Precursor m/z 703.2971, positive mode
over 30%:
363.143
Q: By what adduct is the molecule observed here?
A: [2M+Na]+
Q: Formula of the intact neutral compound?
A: C18H20N4O3
Q: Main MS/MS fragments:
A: 363.143 C18H20N4NaO3+
Q: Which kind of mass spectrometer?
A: Bruker timsTOF Pro 2
Q: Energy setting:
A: stepped 20/40/60 eV
Q: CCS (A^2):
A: 242.1
